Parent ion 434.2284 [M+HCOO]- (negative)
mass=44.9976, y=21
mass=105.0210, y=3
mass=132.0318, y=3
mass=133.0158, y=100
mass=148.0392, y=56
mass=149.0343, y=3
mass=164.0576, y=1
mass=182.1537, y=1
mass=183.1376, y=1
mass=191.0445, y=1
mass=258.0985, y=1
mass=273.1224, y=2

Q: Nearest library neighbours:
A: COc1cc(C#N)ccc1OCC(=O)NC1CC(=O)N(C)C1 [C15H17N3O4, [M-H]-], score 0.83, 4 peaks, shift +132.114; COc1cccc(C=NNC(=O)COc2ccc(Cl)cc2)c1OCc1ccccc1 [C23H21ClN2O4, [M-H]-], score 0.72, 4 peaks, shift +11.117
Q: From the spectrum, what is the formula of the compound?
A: C21H31N3O4
Q: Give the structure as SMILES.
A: COc1cc(C=NNC(=O)C2CCC(C(C)(C)C)CC2)ccc1OCC(N)=O
Q: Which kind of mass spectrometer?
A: Orbitrap ID-X
Q: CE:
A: NCE 60
